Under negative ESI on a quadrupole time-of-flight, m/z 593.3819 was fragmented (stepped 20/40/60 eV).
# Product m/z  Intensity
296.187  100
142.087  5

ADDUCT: [2M-H]-
FORMULA: C16H27NO4
FRAGMENTS: 296.187 C16H26NO4-, 142.087 C7H12NO2-
SMILES: C(=O)(CC1CCCC(OC)C1)NC1CCC(C(=O)O)CC1
NAME: 4-[2-(3-methoxycyclohexyl)acetamido]cyclohexane-1-carboxylic acid
